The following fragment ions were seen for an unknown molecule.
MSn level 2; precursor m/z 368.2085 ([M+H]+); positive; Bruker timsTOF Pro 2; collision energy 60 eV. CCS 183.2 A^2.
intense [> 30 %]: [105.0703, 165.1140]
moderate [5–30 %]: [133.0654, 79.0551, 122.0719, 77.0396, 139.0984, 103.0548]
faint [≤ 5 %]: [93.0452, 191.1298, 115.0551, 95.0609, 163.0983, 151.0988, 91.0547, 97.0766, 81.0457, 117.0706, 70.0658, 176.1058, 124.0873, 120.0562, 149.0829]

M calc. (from [M+H]+): 368.2085 - 1.0073 = 367.2012 Da
Note: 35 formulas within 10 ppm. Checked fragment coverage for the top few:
C20H25N5O2 +1.1 ppm, 100%
C15H26ClN9 +3.4 ppm, 100%
C18H24F3N5 +7.7 ppm, 100%
C15H23F2N9 -8.8 ppm, 100%
Explained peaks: C20H25N5O2 ties C15H26ClN9. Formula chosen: C20H25N5O2 (+1.1 ppm, RDBE 11).
MS2 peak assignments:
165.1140 C8H13N4+, loss of C12H13NO2
139.0984 C6H11N4+, loss of C14H15NO2
133.0654 C9H9O+, loss of C11H17N5O
122.0719 C6H8N3+, loss of C14H18N2O2
105.0703 C8H9+, loss of C12H17N5O2
79.0551 C6H7+, loss of C14H19N5O2
77.0396 C6H5+, loss of C14H21N5O2; phenyl
Fragmentation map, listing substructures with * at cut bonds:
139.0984 *N(*)c1ccnc(N(C)C)n1
133.0654 *C1Cc2cccc(C)c2O1
122.0719 *c1ccnc(N(C)C)n1
105.0703 *Cc1cccc(C)c1*
Here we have N,N-dimethyl-4-[4-(7-methyl-2,3-dihydro-1-benzofuran-2-carbonyl)piperazin-1-yl]pyrimidin-2-amine, C20H25N5O2, whose SMILES is Cc1cccc2c1OC(C(=O)N1CCN(c3ccnc(N(C)C)n3)CC1)C2.
